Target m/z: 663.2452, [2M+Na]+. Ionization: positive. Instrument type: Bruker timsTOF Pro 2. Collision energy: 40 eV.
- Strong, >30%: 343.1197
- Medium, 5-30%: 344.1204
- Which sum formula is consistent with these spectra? C17H21ClN2O2
